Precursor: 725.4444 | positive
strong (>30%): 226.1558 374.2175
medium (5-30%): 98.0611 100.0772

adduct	[2M+Na]+
neutral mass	351.2270
formula	C17H29N5O3
fragments	100.0772 C5H10NO+, 98.0611 C5H8NO+
smiles	CC(C)(C)c1nc(CN2CCN(C(=O)CN3CCOCC3)CC2)no1
instrument	Bruker timsTOF Pro 2
collision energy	stepped 20/40/60 eV
ccs	281.2
